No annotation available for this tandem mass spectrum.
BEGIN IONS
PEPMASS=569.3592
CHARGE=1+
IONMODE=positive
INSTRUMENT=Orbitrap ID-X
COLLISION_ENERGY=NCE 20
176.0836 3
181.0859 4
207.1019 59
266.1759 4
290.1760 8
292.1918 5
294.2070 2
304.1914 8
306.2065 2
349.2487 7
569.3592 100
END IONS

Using [M+H]+, the arithmetic 569.3592 - 1.0073 gives 568.3519 Da for M.
How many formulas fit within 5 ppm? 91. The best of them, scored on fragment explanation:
C26H48N8O4S 0.0 ppm, 100%
C30H49FN2O7 -0.8 ppm, 100%
C33H48N2O6 +1.2 ppm, 100%
Fragment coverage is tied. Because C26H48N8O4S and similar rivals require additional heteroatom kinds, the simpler C33H48N2O6 is chosen (+1.2 ppm; RDBE 11).
Interpretation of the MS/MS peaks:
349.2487 C20H33N2O3+, loss of C13H16O3
304.1914 C18H26NO3+, loss of C15H23NO3
292.1918 C17H26NO3+, loss of C16H23NO3
290.1760 C17H24NO3+, loss of C16H25NO3
266.1759 C15H24NO3+, loss of C18H25NO3
207.1019 C12H15O3+, loss of C21H34N2O3
181.0859 C10H13O3+, loss of C23H36N2O3
Compound: COc1cc(C=CCCCN2CCCN(CCCC=Cc3cc(OC)c(OC)c(OC)c3)CC2)cc(OC)c1OC; Formula: C33H48N2O6
